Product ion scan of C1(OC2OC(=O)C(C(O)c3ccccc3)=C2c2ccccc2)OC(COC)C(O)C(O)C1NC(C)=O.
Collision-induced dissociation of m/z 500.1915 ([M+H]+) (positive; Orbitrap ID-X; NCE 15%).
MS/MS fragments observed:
-----
126.055 (3) "C6H8NO2+"
141.055 (2) "C7H9O3+"
182.082 (6) "C9H12NO3+"
200.092 (71) "C9H14NO4+"
218.103 (100) "C9H16NO5+"
249.091 (12) "C17H13O2+"
265.086 (3) "C17H13O3+"
-----
